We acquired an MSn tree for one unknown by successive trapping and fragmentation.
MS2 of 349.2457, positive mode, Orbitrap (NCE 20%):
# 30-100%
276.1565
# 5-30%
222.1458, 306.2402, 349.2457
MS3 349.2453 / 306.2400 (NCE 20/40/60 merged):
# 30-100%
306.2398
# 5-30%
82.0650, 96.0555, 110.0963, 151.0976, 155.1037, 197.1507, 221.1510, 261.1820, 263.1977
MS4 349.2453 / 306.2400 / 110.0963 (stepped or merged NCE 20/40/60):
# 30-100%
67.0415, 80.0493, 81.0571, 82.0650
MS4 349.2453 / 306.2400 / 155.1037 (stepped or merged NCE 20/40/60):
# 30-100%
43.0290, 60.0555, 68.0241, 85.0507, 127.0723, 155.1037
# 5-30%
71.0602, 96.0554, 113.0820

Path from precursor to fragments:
C16H29N8O+, minus CHNO gives C15H28N7+, minus C8H16N6 gives C7H12N+
{"adduct": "[M+H]+", "formula": "C16H28N8O", "smiles": "CCNc1nc(NC(C)C)nc(N(C#N)C(C)C(=O)N(CC)CC)n1", "name": "2-{cyano[4-(ethylamino)-6-(isopropylamino)-1,3,5-triazin-2-yl]amino}-N,N-diethylpropanamide"}
